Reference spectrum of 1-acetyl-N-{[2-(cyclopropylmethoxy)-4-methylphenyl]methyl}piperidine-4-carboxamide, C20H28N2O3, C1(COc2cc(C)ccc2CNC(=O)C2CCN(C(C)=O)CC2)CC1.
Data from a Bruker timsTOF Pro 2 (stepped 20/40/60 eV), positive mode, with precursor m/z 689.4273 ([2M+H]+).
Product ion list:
345.2175/100 C20H29N2O3+; 171.1137/41 C8H15N2O2+; 175.1123/36 C12H15O+; 291.1703/30 C16H23N2O3+; 121.0654/20 C8H9O+; 147.0808/10 C10H11O+; 154.0868/8 C8H12NO2+; 225.1602/7
Ion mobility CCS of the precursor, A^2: 275.2
